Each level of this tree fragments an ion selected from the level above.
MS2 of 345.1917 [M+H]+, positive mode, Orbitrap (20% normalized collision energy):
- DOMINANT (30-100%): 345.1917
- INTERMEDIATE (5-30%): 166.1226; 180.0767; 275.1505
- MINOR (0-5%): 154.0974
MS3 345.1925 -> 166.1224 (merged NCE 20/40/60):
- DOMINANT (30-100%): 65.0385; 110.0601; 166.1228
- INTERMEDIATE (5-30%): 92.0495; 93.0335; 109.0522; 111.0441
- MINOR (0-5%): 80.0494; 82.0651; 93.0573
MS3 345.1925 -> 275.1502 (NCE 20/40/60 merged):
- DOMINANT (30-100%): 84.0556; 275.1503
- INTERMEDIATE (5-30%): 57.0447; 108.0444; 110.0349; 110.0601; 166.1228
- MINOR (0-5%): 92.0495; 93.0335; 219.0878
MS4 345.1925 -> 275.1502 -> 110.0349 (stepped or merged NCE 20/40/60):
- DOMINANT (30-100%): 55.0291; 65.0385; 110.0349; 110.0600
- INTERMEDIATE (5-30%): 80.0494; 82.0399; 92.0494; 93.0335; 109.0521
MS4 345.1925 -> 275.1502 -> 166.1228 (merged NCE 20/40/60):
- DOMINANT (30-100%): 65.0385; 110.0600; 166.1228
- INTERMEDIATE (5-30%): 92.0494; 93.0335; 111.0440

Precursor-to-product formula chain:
C18H25N4O3+ -(C8H9N3O2)-> C10H16NO+
C18H25N4O3+ -(C4H6O)-> C14H19N4O2+ -(C10H15NO)-> C4H4N3O+
C18H25N4O3+ -(C4H6O)-> C14H19N4O2+ -(C4H3N3O)-> C10H16NO+
{"formula": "C18H24N4O3", "smiles": "CCCCOc1ccc(NC(=O)Nc2cnn(C3CCOC3)c2)cc1"}
